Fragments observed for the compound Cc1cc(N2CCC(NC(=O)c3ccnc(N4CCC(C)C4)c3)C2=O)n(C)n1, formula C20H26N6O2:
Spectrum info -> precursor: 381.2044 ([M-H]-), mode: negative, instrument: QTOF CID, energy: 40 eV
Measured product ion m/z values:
dominant	161.1083 [C10H13N2-] / 230.1303 [C13H16N3O-]
intermediate	110.0731 [C5H8N3-] / 203.1178 [C12H15N2O-] / 381.2066 [C20H25N6O2-]
minor	163.0980 [C8H11N4-] / 219.0885 [C10H11N4O2-] / 258.1237 [C14H16N3O2-] / 258.1283
CCS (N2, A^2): 206.5
